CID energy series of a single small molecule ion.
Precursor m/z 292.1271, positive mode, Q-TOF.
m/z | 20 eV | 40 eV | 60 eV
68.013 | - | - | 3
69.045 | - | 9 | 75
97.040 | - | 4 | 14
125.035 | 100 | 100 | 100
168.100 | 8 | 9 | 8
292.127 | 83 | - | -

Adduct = [M+H]+
Fragments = 125.035 C5H5N2O2+, 69.045 C3H5N2+
Formula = C12H16F3N3O2
Smiles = Cn1cc(C(=O)N2CCCC(CC(F)(F)F)C2)[nH]c1=O
